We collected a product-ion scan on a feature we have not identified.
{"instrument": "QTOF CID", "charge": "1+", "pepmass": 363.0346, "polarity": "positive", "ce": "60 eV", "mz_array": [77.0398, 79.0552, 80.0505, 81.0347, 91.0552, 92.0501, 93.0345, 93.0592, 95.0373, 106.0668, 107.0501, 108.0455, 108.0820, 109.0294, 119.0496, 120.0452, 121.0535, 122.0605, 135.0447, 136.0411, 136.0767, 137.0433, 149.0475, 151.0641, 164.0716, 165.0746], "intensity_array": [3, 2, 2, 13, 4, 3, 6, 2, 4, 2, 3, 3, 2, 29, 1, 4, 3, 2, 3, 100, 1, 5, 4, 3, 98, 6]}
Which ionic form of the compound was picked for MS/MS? [M+H]+
Precursor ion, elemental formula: C16H16BrN2O3+
Name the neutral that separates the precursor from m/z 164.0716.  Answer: C7H6BrNO
Write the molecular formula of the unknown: C16H15BrN2O3
What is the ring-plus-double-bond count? 10
Structural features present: amide; aniline nitrogen; benzene ring; aryl bromide
Deduced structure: O=C(CNc1cccc2c1OCCO2)Nc1ccc(Br)cc1
